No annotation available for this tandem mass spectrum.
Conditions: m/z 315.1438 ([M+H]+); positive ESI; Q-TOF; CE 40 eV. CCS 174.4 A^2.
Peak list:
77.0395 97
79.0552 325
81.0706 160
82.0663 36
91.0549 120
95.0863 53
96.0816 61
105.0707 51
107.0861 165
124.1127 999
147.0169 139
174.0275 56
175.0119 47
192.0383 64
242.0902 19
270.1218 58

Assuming [M+H]+, subtracting the adduct gives 315.1438 - 1.0073 = 314.1365 Da for the neutral.
Mass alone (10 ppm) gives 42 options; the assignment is C14H17F3N4O, error +3.4 ppm, RDBE 7.
How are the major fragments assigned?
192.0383 C6H5F3N3O+, loss of C8H13N
147.0169 C5H2F3N2+, loss of C9H16N2O
124.1127 C8H14N+, loss of C6H4F3N3O
96.0816 C6H10N+, loss of C8H8F3N3O
81.0706 C6H9+, loss of C8H9F3N4O
Rough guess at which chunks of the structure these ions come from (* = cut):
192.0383 *NC(=O)c1cc(C(F)(F)F)ncn1
147.0169 *c1cc(C(F)(F)F)ncn1
124.1127 *C1CCC2(CC1)CC2N
Correct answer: NC1CC12CCC(NC(=O)c1cc(C(F)(F)F)ncn1)CC2 with formula C14H17F3N4O
Closely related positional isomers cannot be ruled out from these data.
